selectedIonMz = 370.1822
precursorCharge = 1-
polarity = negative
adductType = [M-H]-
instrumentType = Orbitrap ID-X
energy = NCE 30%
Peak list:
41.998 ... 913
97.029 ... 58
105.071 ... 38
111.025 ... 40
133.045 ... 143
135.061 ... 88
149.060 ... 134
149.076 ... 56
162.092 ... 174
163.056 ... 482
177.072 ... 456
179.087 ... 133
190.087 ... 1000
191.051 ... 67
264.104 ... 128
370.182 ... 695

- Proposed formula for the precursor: C22H25FNO3-
- Which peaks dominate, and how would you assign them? 190.087 C11H12NO2-; 177.072 C11H10FO-; 41.998 CNO-
- How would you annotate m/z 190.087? C11H12NO2-
- What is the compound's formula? C22H26FNO3
- Elucidated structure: Cc1cc(C)cc(C(O)CNC(=O)C2(c3ccc(F)cc3)CCOCC2)c1
- Best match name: N-[2-(3,5-dimethylphenyl)-2-hydroxyethyl]-4-(4-fluorophenyl)oxane-4-carboxamide
